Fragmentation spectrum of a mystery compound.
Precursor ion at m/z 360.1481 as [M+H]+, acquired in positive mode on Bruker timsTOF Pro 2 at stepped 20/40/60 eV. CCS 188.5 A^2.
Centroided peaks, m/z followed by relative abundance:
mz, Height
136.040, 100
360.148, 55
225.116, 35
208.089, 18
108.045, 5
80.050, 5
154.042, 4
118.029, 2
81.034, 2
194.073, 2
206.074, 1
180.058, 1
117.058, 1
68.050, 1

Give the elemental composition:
C19H22ClN3O2
In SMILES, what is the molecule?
Cc1cc(=O)[nH]cc1C(=O)NCC1CCN(c2cc(Cl)ccc2C)C1
